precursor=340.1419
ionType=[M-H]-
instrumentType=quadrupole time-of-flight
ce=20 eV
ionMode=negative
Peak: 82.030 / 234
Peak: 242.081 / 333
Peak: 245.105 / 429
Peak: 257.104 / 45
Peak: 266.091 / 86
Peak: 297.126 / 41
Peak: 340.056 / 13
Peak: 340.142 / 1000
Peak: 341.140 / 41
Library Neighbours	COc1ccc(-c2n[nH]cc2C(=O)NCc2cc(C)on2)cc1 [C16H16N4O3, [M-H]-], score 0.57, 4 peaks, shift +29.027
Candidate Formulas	C17H19N5O3 (+1.1 ppm), C17H27NO2S2 (+2.5 ppm), C12H20ClN9O (+3.6 ppm); 44 CHNOPSFCl formulas within 10 ppm
Formula	C17H19N5O3
Groups	amide; pyridine; pyrazole
Smiles	Cc1cc(CN(C)C(=O)c2cc(C3CC3)nc3c2c(=O)[nH]n3C)no1
